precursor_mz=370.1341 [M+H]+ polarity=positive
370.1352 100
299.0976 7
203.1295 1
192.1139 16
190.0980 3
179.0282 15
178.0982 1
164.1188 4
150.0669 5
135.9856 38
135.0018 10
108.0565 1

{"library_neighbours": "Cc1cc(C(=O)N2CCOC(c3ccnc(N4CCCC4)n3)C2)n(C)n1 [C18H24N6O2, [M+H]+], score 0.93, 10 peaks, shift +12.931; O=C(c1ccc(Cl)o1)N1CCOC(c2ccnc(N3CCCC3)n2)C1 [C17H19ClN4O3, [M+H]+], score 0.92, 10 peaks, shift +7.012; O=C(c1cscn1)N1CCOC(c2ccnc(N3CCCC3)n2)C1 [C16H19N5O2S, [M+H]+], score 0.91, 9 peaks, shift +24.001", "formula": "C18H19N5O2S", "precursor_ion": "C18H20N5O2S+", "groups": "amide; nitrile; morpholine; pyrrolidine; thiophene; pyrimidine", "smiles": "N#Cc1ccsc1C(=O)N1CCOC(c2ccnc(N3CCCC3)n2)C1", "name": "2-{2-[2-(pyrrolidin-1-yl)pyrimidin-4-yl]morpholine-4-carbonyl}thiophene-3-carbonitrile", "instrument": "Bruker timsTOF Pro 2", "collision_energy": "stepped 20/40/60 eV", "ccs": "176.6"}
